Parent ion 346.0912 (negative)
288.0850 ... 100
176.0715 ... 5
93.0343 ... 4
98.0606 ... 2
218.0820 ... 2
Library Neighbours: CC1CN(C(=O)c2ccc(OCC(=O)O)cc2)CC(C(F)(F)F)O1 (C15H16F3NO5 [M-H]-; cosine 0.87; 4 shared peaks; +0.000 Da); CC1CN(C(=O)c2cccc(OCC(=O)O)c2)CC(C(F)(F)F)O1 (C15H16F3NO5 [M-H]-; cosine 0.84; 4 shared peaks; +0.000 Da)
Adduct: [M-H]-
Formula: C15H16F3NO5
Groups: carboxylic acid; amide; benzene ring; morpholine; trifluoromethyl
Smiles: O1CCN(C(=O)c2ccc(OCC(=O)O)cc2)CC1(C)C(F)(F)F
Instrument: Bruker timsTOF Pro 2
Collision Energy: 40 eV
Ccs: 183.8
